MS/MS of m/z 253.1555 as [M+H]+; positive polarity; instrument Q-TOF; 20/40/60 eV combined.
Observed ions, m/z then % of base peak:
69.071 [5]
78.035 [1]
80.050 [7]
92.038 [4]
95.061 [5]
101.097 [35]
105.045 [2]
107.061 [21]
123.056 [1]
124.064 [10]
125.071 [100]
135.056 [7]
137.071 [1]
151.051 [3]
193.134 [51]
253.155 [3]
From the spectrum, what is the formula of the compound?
C13H20N2O3
Assigned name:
N-(2-hydroxy-6-methylpyridin-3-yl)-2-methoxy-3-methylpentanamide
Deduced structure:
CCC(C)C(OC)C(=O)Nc1ccc(C)nc1O
